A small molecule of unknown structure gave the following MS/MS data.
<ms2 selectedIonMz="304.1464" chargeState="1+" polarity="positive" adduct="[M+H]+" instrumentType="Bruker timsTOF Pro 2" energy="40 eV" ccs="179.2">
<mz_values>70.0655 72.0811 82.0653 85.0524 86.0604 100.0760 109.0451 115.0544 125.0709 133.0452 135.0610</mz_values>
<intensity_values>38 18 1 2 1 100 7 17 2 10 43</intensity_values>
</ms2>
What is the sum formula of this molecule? C16H18FN3O2
Functional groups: tertiary amine; benzene ring; morpholine; aryl fluoride
Q: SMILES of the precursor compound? CN1CCOC(c2noc(C3(c4ccccc4F)CC3)n2)C1
